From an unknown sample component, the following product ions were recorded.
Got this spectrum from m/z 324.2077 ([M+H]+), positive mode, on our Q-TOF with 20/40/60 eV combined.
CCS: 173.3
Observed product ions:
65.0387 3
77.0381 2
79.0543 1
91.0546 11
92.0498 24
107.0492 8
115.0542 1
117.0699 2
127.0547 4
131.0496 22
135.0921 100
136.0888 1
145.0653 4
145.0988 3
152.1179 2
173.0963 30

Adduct [M+H]+ -> M = 324.2077 - 1.0073 = 323.2004 Da
Elemental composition C20H25N3O (+2.0 ppm, RDBE 10), picked from 16 formulas within 10 ppm.
Explaining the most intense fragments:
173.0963 C12H13O+, loss of C8H13N3
135.0921 C8H11N2+, loss of C12H15NO
131.0496 C9H7O+, loss of C11H19N3
92.0498 C6H6N+, loss of C14H20N2O
91.0546 C7H7+, loss of C13H19N3O; benzyl/tropylium
Conclusion: 3-[({3,4-dihydrospiro[1-benzopyran-2,1'-cyclobutan]-4-yl}amino)methyl]-N,N-dimethylpyridin-2-amine, C20H25N3O, CN(C)c1ncccc1CNC1CC2(CCC2)Oc2ccccc21.
Chiral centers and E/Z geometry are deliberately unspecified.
